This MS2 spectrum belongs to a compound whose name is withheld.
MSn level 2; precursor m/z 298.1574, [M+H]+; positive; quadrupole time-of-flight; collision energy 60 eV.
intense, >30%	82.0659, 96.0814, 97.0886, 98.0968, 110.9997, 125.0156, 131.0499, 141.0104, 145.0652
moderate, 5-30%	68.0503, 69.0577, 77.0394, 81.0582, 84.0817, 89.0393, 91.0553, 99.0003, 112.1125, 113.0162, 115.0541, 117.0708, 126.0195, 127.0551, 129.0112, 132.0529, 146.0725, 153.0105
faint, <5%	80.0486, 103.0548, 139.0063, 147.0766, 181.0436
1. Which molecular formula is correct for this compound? C16H24ClNO2
2. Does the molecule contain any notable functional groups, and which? alcohol; tertiary amine; benzene ring; piperidine; aryl chloride
3. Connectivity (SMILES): CC(C)(O)CCN1CCC(Oc2ccccc2Cl)CC1
4. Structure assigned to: 4-[4-(2-chlorophenoxy)piperidin-1-yl]-2-methylbutan-2-ol
